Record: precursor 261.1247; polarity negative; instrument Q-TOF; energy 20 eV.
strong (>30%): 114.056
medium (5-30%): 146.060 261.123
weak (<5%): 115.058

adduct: [M-H]-
neutral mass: 262.1317
formula: C14H18N2O3
precursor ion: C14H17N2O3-
rdbe: 7
groups: carboxylic acid; amide; pyridine; pyrrolidine
smiles: CC(CC(=O)N1CCCC1C(=O)O)c1ccncc1
